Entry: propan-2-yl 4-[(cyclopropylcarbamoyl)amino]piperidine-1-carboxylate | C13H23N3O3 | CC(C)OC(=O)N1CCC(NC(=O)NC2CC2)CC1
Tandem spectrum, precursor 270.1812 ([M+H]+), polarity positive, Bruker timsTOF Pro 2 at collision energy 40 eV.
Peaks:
[82.0653 : 3% [C5H8N+], 84.0813 : 100% [C5H10N+], 99.0557 : 8% [C4H7N2O+], 127.0876 : 41% [C6H11N2O+], 128.0712 : 34% [C6H10NO2+]]
